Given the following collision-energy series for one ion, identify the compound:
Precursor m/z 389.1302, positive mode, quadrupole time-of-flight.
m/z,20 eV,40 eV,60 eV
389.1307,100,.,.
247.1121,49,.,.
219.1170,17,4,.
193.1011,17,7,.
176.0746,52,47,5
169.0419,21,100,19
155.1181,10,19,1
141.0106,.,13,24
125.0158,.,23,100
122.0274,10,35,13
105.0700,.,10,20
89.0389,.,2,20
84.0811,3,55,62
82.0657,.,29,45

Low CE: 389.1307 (C17H26ClN2O4S+) most intense. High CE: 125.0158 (C7H6Cl+) most intense.
{"adduct": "[M+H]+", "fragments": "247.1121 C10H19N2O3S+, 176.0746 C7H14NO2S+, 169.0419 C9H10ClO+, 155.1181 C8H15N2O+, 141.0106 C7H6ClO+, 125.0158 C7H6Cl+, 122.0274 C3H8NO2S+, 105.0700 C8H9+", "formula": "C17H25ClN2O4S", "smiles": "c1cc(Cl)cc(C)c1OC(C)C(=O)NC1CCN(S(=O)(=O)CC)CC1"}
